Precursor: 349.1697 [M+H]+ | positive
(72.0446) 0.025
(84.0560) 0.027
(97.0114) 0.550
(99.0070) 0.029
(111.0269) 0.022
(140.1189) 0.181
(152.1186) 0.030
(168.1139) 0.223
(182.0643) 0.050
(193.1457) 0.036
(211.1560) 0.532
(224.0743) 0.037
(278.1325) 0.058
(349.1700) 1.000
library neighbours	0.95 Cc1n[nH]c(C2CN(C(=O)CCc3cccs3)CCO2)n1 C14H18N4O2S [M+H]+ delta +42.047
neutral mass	348.1620
formula	C17H24N4O2S
smiles	CC(C)(C)c1n[nH]c(C2CN(C(=O)CCc3cccs3)CCO2)n1
instrument	Bruker timsTOF Pro 2
collision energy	stepped 20/40/60 eV
ccs	176.0
